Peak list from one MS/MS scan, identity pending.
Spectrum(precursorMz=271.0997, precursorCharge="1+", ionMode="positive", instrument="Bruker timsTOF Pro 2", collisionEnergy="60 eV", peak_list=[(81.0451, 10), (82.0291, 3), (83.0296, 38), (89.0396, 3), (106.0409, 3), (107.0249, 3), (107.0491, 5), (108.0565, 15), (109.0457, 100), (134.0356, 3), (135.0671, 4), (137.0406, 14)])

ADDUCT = [M+H]+
NEUTRAL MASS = 270.0917
PRECURSOR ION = C14H12FN4O+
FRAGMENTS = 137.0406 C8H6FO+; 109.0457 C7H6F+
DIAGNOSTIC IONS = 109.0457 = fluorobenzyl
FORMULA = C14H11FN4O
RDBE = 11
GROUPS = amide; benzene ring; pyridine; aryl fluoride
SMILES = Cc1cc(F)ccc1C(=O)Nc1ccc2nncn2c1
